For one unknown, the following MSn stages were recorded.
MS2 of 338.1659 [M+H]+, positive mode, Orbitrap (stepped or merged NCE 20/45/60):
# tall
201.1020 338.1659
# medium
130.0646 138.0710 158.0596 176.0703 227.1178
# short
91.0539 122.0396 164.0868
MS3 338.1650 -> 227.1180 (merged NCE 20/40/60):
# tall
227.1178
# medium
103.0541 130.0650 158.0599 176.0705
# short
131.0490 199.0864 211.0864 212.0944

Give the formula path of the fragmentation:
C20H21FN3O+ -(C6H6FN)-> C14H15N2O+
- What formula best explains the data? C20H20FN3O
- In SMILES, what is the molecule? c1(N2CCN(c3ccc(F)cc3)CC2)cc(C)c2ccc(O)cc2n1
